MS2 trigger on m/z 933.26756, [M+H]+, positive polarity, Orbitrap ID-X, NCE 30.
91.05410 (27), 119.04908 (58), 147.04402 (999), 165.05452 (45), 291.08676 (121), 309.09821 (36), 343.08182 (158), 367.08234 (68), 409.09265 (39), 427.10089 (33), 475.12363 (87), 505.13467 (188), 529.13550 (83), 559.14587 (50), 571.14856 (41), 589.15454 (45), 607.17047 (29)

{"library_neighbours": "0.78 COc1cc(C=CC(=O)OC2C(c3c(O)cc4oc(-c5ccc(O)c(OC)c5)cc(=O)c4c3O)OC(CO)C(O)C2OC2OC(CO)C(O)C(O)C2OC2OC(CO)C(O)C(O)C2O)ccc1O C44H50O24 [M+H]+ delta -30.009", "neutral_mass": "932.2586", "formula": "C43H48O23", "fragments": "367.08234 C20H15O7+, 343.08182 C18H15O7+, 165.05452 C9H9O3+, 147.04402 C9H7O2+, 119.04908 C8H7O+", "diagnostic_ions": "147.04402 = coumaroyl acylium; 91.05410 = benzyl/tropylium", "rdbe": "20", "class": "Flavonoids / Flavonoid glycosides", "smiles": "COc1cc(-c2cc(=O)c3c(O)c(C4OC(CO)C(O)C(OC5OC(CO)C(O)C(O)C5OC5OC(CO)C(O)C(O)C5O)C4OC(=O)C=Cc4ccc(O)cc4)c(O)cc3o2)ccc1O"}
